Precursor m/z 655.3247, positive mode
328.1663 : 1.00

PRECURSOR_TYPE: [2M+H]+. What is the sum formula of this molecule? C18H21N3O3. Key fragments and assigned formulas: 328.1663 C18H22N3O3+. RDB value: 10. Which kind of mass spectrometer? Bruker timsTOF Pro 2. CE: 20 eV. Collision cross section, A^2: 253.0.
